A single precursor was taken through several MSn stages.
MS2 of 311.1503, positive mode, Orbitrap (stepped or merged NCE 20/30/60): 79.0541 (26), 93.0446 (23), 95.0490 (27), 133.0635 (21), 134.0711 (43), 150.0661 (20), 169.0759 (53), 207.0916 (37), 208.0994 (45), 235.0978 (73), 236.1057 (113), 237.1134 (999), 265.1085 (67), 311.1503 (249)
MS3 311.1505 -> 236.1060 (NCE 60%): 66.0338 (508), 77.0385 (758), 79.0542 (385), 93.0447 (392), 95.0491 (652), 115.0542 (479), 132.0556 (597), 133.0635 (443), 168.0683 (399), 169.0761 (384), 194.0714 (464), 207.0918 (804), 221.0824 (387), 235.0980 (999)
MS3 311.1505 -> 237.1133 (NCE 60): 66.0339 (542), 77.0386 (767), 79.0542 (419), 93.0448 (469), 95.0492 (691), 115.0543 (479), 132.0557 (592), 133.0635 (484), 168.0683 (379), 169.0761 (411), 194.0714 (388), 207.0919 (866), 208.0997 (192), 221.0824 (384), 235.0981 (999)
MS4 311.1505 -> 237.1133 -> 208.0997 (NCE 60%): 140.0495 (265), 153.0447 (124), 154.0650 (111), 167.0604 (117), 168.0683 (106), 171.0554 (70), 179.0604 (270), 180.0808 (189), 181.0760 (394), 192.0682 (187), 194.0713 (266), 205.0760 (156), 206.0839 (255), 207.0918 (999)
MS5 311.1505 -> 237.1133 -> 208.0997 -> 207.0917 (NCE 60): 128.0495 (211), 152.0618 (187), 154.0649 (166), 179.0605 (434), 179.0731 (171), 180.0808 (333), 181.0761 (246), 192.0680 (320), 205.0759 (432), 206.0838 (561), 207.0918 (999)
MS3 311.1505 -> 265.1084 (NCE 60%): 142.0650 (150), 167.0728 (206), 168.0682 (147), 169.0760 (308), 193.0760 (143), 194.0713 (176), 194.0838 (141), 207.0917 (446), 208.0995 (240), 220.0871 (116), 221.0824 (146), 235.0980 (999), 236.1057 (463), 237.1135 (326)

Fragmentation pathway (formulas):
C17H19N4O2+ -(C3H6O2)-> C14H13N4+ -(HN2)-> C14H12N2+ -(H)-> C14H11N2+
C17H19N4O2+ -(C2H6O)-> C15H13N4O+
1. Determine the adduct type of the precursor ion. [M+H]+
2. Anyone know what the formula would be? C17H18N4O2
3. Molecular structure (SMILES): CCOC(C(=O)Nc1cnc2n[nH]c(C)c2c1)c1ccccc1
4. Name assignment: 2-ethoxy-N-{3-methyl-1H-pyrazolo[3,4-b]pyridin-5-yl}-2-phenylacetamide
